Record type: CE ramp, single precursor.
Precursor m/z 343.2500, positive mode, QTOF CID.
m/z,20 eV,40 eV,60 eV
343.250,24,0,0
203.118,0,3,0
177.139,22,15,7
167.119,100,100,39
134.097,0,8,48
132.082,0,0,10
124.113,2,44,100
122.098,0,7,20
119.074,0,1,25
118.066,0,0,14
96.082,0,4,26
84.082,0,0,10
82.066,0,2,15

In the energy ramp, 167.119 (C9H15N2O+) starts as the base peak and 124.113 (C8H14N+) ends as it.
- Which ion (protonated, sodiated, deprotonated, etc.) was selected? [M+H]+
- Which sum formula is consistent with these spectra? C20H30N4O
- Exam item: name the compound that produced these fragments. N-(1-cyclopropylpiperidin-4-yl)-4-(2-methylphenyl)piperazine-1-carboxamide
- Translate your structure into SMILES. Cc1ccccc1N1CCN(C(=O)NC2CCN(C3CC3)CC2)CC1
